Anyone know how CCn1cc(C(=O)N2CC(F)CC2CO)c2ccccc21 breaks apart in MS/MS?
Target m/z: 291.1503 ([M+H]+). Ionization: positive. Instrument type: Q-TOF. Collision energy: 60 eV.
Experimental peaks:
above 30% of base peak: m/z 89.0393, 116.0501, 144.0449, 172.0763
5-30%: m/z 129.0578, 143.0734, 144.0815, 157.0527
below 5%: m/z 115.0545
Collision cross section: 167.9
